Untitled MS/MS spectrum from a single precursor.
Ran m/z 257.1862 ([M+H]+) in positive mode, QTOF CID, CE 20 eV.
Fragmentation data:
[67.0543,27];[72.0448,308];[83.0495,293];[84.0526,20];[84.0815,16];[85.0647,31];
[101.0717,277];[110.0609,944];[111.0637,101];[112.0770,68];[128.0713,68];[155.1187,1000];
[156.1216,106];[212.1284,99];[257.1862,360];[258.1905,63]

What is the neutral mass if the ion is [M+H]+? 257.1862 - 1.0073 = 256.1789 Da.
3 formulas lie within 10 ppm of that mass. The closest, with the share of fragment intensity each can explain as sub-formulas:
C13H24N2O3 +0.9 ppm, 92%
C11H21FN6 -8.8 ppm, 31%
C13H24F4 -9.7 ppm, 0%
Anyone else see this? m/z 110.0609 fits C6H8NO+ from C13H24N2O3 but nothing from C11H21FN6.
C13H24N2O3 was retained as the molecular formula: +0.9 ppm, RDBE 3, best fragment agreement.
Identify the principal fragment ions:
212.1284 C11H18NO3+, loss of dimethylamine or ethylamine (C2H7N)
155.1187 C8H15N2O+, loss of C5H10O2
128.0713 C6H10NO2+, loss of C7H15NO
112.0770 C6H10NO+, loss of C7H15NO2
110.0609 C6H8NO+, loss of C7H17NO2
101.0717 C4H9N2O+, loss of C9H16O2
85.0647 C5H9O+, loss of C8H16N2O2
83.0495 C5H7O+, loss of C8H18N2O2
72.0448 C3H6NO+, loss of C10H19NO2
Interpreted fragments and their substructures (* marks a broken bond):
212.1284 *C(=O)N1CCC(OCC2CCOC2)CC1
155.1187 *C1CCN(C(=O)N(C)C)CC1
128.0713 *OC1CCN(C(*)=O)CC1
110.0609 *C(=O)N1CCC(*)CC1
Output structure CN(C)C(=O)N1CCC(OCC2CCOC2)CC1, formula C13H24N2O3.
Chiral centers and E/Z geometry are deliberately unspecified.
